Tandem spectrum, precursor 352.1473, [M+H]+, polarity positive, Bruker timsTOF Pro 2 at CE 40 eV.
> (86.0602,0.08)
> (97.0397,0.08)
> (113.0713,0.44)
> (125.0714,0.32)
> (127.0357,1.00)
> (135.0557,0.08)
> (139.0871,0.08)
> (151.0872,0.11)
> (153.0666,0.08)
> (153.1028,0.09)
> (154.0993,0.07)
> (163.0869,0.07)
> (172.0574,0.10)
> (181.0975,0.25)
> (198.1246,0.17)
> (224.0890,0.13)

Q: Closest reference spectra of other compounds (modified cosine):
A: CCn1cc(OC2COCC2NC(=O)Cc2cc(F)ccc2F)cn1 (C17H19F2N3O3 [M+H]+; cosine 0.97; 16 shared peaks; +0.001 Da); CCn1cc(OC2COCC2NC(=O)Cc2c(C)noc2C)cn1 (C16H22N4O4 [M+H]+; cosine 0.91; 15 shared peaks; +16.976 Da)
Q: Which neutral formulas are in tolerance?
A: C17H19F2N3O3 (+1.6 ppm), C17H22FN3O2S (-4.7 ppm), C18H26NO2PS (-6.2 ppm); 66 CHNOPSFCl formulas within 10 ppm
Q: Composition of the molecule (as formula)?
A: C17H19F2N3O3
Q: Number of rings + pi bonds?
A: 9
Q: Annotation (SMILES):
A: CCn1cc(OC2COCC2NC(=O)Cc2cccc(F)c2F)cn1
Q: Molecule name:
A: 2-(2,3-difluorophenyl)-N-[(3S,4S)-4-[(1-ethyl-1H-pyrazol-4-yl)oxy]oxolan-3-yl]acetamide
